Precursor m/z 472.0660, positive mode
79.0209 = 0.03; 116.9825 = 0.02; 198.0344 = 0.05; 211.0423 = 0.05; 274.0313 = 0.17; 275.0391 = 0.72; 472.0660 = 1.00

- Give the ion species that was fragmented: [M+H]+
- Formula: C21H17F4NO3S2
- Which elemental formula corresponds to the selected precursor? C21H18F4NO3S2+
- Note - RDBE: 12
- Enter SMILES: Cc1cc(SCc2sc(-c3ccc(C(F)(F)F)c(F)c3)nc2C)ccc1OCC(=O)O
- MS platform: Orbitrap ID-X
- Which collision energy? NCE 20%
